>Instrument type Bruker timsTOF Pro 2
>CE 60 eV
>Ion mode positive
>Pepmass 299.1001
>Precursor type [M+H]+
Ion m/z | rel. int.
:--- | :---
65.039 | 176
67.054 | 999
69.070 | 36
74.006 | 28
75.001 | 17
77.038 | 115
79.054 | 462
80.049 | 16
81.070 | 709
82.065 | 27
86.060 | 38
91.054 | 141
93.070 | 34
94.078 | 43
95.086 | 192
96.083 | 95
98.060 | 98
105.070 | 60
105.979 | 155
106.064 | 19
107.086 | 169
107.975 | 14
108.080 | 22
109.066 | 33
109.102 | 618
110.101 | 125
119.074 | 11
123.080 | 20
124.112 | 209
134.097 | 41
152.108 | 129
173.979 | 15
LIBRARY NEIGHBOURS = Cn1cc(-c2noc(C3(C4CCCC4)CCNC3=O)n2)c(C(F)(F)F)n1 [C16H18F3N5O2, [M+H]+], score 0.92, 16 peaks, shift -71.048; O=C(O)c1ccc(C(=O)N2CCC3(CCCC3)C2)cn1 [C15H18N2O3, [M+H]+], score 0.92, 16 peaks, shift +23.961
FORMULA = C12H18N4OS2
GROUPS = urea, thioether, pyrrolidine
SMILES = C1CCC2CCN(C(=O)Nc3nc(SC)ns3)C2C1
